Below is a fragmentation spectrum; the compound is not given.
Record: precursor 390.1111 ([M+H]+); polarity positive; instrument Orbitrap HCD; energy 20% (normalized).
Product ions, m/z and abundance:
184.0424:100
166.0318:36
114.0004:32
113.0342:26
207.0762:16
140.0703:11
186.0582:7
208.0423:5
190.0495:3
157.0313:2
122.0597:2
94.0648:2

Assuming [M+H]+, what neutral mass results? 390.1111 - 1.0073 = 389.1038 Da.
For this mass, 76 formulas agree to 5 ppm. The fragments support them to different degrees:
C13H20ClN7O3S +0.4 ppm, 100%
C12H20N7O4PS +0.8 ppm, 100%
C18H19N3O5S -1.8 ppm, 100%
Rather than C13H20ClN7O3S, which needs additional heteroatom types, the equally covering C18H19N3O5S is selected (-1.8 ppm, RDBE 11).
With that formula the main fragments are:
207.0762 C10H11N2O3+, loss of C8H9NO2S
186.0582 C8H12NO2S+, loss of C10H8N2O3
184.0424 C8H10NO2S+, loss of C10H10N2O3
166.0318 C8H8NOS+, loss of C10H12N2O4
140.0703 C7H10NO2+, loss of C11H10N2O3S
114.0004 C4H4NOS+, loss of C14H16N2O4
113.0342 C4H5N2O2+, loss of C14H15NO3S
The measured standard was Cefprozil (C18H19N3O5S), SMILES CC=CC1=C(C(=O)O)N2C(=O)C(NC(=O)C(N)c3ccc(O)cc3)C2SC1.
